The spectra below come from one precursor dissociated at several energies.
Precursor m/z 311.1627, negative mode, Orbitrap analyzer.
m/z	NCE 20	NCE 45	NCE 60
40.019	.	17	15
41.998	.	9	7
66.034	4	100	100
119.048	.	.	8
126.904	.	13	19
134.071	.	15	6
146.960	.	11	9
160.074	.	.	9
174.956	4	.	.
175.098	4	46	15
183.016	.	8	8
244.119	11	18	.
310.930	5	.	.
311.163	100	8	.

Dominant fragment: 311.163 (C16H19N6O-) at low energy, 66.034 (C4H4N-) at high energy.
How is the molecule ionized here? [M-H]-. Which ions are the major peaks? 244.119 C12H14N5O-; 175.098 C9H11N4-; 66.034 C4H4N-; 40.019 C2H2N-. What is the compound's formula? C16H20N6O. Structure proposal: Cc1nn(C)c(C)c1-c1cc(C(=O)NCCn2cccc2)[nH]n1.
